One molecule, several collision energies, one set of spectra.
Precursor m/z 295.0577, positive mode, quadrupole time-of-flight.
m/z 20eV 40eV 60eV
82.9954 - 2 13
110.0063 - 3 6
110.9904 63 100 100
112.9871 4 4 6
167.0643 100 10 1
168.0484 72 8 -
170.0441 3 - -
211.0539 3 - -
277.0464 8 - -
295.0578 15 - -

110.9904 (C5H3OS+) becomes the base peak at high energy, while 167.0643 (C8H11N2S+) holds that role at low energy.
1. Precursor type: [M+H]+
2. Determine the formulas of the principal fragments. 168.0484 C8H10NOS+, 167.0643 C8H11N2S+, 110.9904 C5H3OS+, 82.9954 C4H3S+
3. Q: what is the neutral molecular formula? C13H14N2O2S2
4. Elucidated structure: CC(CNC(=O)c1cccs1)NC(=O)c1cccs1
